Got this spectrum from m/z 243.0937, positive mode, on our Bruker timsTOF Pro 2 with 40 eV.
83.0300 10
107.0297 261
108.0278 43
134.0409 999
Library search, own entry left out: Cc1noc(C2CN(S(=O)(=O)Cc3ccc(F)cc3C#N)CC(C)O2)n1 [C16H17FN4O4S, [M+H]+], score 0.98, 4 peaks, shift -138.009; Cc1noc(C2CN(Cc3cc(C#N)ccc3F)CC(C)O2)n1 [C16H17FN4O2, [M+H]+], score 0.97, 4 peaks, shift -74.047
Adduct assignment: [M+H]+
Molecular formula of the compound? C14H11FN2O
Best-matching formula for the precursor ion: C14H12FN2O+
Fragment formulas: 134.0409 C8H5FN+, 107.0297 C7H4F+
Compound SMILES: Cc1ccn(Cc2ccc(C#N)cc2F)c(=O)c1
